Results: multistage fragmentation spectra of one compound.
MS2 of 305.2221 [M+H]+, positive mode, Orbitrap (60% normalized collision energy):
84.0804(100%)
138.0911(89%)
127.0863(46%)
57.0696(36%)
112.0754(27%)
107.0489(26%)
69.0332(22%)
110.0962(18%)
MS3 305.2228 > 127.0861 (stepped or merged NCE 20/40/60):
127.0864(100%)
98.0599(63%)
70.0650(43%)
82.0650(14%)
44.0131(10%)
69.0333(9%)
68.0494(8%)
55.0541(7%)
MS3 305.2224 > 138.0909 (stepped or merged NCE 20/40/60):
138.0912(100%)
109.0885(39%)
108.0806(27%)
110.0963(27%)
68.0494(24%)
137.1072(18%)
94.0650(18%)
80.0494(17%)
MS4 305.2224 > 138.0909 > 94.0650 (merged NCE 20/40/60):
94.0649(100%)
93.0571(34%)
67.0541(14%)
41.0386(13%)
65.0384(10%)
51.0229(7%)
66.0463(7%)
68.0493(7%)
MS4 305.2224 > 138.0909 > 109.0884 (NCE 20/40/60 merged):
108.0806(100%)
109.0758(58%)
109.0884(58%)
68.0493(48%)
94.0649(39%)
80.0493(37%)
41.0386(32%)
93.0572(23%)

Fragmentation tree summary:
C18H29N2O2+ -(C12H18O)-> C6H11N2O+
C18H29N2O2+ -(C10H17NO)-> C8H12NO+ -(C2H4O)-> C6H8N+
C18H29N2O2+ -(C10H17NO)-> C8H12NO+ -(CHO)-> C7H11N+
Formula: C18H28N2O2
Smiles: CC(C)(C)NC(=O)C1CCN(CCCOc2ccccc2)C1
